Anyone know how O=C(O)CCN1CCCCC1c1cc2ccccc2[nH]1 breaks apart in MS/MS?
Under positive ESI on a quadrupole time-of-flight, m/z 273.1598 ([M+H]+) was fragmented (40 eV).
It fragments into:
mz[184.1127]=0.82
mz[182.0972]=0.14
mz[169.0892]=0.25
mz[168.0818]=0.26
mz[156.0821]=1.00
mz[155.0737]=0.13
mz[154.0658]=0.10
mz[143.0737]=0.76
mz[130.0661]=0.62
mz[129.0708]=0.17
mz[128.0626]=0.06
mz[118.0659]=0.09
CCS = 163.2
